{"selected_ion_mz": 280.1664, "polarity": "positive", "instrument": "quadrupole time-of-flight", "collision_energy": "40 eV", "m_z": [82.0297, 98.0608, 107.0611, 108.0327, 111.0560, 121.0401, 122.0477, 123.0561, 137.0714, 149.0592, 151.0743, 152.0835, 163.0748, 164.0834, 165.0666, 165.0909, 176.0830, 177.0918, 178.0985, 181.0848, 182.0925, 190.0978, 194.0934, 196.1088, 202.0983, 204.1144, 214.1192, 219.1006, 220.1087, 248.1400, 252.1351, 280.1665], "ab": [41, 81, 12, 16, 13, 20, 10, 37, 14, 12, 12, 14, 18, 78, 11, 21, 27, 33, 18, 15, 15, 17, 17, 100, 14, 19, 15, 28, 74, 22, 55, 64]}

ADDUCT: [M+H]+
FORMULA: C14H21N3O3
GROUPS: methoxy; morpholine; pyrimidine
SMILES: COCc1nc(OC)cc(N2CCOC3(CCC3)C2)n1
NAME: 8-[6-methoxy-2-(methoxymethyl)pyrimidin-4-yl]-5-oxa-8-azaspiro[3.5]nonane
